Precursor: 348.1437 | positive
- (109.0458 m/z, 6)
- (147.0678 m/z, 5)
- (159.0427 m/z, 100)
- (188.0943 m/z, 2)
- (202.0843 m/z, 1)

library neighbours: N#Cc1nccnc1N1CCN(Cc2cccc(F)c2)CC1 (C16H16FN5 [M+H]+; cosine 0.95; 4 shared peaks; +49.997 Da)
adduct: [M+H]+
neutral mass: 347.1358
candidate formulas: C17H16F3N5 (+1.9 ppm), C12H26ClNO8 (+5.0 ppm), C19H17N5O2 (-5.2 ppm), C12H27FNO5PS (+9.4 ppm); 65 CHNOPSFCl formulas within 10 ppm
formula: C17H16F3N5
precursor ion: C17H17F3N5+
rdbe: 11
groups: tertiary amine, nitrile, benzene ring, piperazine, trifluoromethyl
name: 3-(4-{[4-(trifluoromethyl)phenyl]methyl}piperazin-1-yl)pyrazine-2-carbonitrile
smiles: N#Cc1nccnc1N1CCN(Cc2ccc(C(F)(F)F)cc2)CC1
instrument: Bruker timsTOF Pro 2
collision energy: 40 eV
ccs: 184.0
